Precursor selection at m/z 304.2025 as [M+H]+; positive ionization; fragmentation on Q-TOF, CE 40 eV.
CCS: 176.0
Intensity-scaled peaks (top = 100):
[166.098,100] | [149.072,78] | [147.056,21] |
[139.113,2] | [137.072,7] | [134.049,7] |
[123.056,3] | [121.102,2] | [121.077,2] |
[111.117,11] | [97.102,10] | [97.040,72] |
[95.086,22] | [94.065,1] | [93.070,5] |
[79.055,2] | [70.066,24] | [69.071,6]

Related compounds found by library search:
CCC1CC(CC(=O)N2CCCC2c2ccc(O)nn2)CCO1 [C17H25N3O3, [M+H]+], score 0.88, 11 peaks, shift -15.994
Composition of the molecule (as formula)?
C17H25N3O2
Sum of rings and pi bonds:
7
Functional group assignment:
amide; pyrrolidine
Suggested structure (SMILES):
CC1CCCCC1CC(=O)N1CCCC1c1ccc(O)nn1
